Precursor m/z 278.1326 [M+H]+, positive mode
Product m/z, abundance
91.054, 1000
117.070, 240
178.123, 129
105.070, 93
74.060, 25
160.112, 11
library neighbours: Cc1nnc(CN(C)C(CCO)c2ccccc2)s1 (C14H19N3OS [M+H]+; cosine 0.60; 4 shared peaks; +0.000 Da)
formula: C14H19N3OS
fragments: 178.123 C11H16NO+, 117.070 C9H9+, 105.070 C8H9+, 91.054 C7H7+
diagnostic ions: 91.054 = benzyl/tropylium
smiles: Cc1nnc(CN(C)C(CO)Cc2ccccc2)s1
instrument: Bruker timsTOF Pro 2
collision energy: 40 eV
ccs: 161.4
